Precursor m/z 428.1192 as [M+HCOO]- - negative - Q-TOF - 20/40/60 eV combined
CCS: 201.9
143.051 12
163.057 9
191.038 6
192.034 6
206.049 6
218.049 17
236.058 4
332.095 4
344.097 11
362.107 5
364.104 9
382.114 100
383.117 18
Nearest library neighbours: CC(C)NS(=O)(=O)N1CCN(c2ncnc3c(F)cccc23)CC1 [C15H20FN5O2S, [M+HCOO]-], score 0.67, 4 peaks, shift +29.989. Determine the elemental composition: C18H20ClF2N3O2. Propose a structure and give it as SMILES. O=C(Nc1cc(-c2ccc(Cl)cc2)nn1CCO)C1CCC(F)(F)CC1.
